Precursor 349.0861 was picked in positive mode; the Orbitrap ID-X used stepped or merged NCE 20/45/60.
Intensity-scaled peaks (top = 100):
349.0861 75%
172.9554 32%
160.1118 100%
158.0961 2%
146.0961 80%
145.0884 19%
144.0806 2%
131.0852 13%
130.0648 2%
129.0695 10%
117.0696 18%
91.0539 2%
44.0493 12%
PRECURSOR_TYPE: [M+H]+
Q: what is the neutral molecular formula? C18H18Cl2N2O
Detected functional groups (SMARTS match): amide, tertiary amine, benzene ring, aryl chloride
Which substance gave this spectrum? BPR1M97
Which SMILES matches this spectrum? CN1CCc2ccccc2C1CNC(=O)c1ccc(Cl)c(Cl)c1
